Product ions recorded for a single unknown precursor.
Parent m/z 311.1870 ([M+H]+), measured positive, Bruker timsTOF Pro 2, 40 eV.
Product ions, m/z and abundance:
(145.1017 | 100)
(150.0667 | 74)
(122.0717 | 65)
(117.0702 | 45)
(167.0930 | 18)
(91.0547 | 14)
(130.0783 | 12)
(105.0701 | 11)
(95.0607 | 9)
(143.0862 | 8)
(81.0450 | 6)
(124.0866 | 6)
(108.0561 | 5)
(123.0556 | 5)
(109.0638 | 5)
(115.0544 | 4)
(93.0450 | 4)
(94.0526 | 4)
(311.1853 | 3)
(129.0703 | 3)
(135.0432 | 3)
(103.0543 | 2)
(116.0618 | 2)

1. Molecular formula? C18H22N4O
2. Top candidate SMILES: c12ccccc1C(NC(=O)CN(C)c1cnccn1)CCCC2
3. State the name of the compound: 2-[methyl(pyrazin-2-yl)amino]-N-{6,7,8,9-tetrahydro-5H-benzo[7]annulen-5-yl}acetamide
